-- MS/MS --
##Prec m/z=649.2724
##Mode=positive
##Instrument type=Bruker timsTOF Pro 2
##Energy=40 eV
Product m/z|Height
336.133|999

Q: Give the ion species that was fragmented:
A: [2M+Na]+
Q: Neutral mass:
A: 313.1426
Q: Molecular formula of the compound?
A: C17H19N3O3
Q: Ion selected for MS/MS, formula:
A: C34H38N6NaO6+
